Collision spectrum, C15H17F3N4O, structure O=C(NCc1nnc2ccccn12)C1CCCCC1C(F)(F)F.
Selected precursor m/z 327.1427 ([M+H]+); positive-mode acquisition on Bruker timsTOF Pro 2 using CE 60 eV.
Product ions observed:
m/z (Th):
65.020 66.034 67.042 67.055 77.039 78.034 85.045 91.055 93.046 95.030 95.061 103.036 105.046 109.046 111.062 120.057 123.043 131.068 132.057 151.075
norm. int.:
3 3 4 4 3 40 4 17 39 6 11 6 3 38 65 100 3 46 35 4
Collision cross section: 168.1
